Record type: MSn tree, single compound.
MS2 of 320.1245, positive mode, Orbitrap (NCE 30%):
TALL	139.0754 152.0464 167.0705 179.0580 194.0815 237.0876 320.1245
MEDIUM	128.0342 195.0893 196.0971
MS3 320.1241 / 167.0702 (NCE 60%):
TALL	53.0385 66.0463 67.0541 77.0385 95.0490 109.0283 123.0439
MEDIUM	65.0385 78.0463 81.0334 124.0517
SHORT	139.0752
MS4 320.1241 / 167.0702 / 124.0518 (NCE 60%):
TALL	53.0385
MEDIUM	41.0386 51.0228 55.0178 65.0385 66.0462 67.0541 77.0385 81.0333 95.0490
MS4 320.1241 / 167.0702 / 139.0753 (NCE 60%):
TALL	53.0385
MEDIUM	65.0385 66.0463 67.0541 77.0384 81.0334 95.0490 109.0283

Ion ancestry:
C15H18N3O5+, minus C6H7N3O2 gives C9H11O3+, minus C2H3O gives C7H8O2+
C15H18N3O5+, minus C6H7N3O2 gives C9H11O3+, minus CO gives C8H11O2+
Adduct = [M+H]+
Formula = C15H17N3O5
Smiles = COc1cc(OC)c(OC)cc1C=NNC(=O)c1cc(C)on1
